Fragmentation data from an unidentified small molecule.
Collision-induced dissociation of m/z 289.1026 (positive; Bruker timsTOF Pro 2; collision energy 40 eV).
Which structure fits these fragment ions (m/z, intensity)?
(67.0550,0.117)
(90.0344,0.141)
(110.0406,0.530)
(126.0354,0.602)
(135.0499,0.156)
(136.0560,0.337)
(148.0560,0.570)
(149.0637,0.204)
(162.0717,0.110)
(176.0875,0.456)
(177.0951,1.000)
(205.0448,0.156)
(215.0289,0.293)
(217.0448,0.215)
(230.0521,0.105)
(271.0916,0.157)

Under [M+H]+, neutral M equals 289.1026 - 1.0073 = 288.0953 Da.
Elemental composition C12H17FN2O3S (+3.2 ppm, RDBE 5), picked from 44 formulas within 10 ppm.
With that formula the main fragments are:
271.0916 C12H16FN2O2S+, loss of water (H2O)
217.0448 C8H10FN2O2S+, loss of C4H8O
215.0289 C8H8FN2O2S+, loss of C4H10O
205.0448 C7H10FN2O2S+, loss of C5H8O
176.0875 C11H11FN+, loss of CH7NO3S
148.0560 C9H7FN+, loss of C3H11NO3S
136.0560 C8H7FN+, loss of C4H11NO3S
110.0406 C6H5FN+, loss of C6H13NO3S
90.0344 C6H4N+, loss of C6H14FNO3S
Everything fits CNS(=O)(=O)c1ccc(NC2CCCC2O)c(F)c1, a C12H17FN2O3S molecule.
Mirror-image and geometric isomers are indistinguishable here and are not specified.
